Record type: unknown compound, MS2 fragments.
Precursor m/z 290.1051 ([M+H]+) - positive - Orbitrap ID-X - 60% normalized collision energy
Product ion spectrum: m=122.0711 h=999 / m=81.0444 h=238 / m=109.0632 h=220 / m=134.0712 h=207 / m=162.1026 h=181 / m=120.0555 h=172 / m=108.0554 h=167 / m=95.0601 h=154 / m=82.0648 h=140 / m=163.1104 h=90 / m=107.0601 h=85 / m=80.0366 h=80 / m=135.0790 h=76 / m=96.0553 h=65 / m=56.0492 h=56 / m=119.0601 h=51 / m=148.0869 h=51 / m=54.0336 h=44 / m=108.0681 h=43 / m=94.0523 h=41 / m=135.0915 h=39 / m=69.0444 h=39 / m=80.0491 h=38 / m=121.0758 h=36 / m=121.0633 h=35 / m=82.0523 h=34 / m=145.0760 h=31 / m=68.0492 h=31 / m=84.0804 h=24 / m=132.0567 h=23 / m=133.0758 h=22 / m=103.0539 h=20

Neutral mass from [M+H]+: 290.1051 - 1.0073 = 289.0978 Da.
Mass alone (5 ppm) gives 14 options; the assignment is C15H16ClN3O, error -1.3 ppm, RDBE 9.
Fragment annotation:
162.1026 C9H12N3+, loss of C6H5ClO
134.0712 C7H8N3+, loss of C8H9ClO
122.0711 C6H8N3+, loss of C9H9ClO
109.0632 C5H7N3+, loss of C10H10ClO
81.0444 C4H5N2+, loss of C11H12ClNO
Observed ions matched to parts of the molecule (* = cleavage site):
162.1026 *C1CCN(c2cnccn2)CC1
81.0444 *c1cnccn1
Everything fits Clc1ccccc1OC1CCN(c2cnccn2)CC1, a C15H16ClN3O molecule.
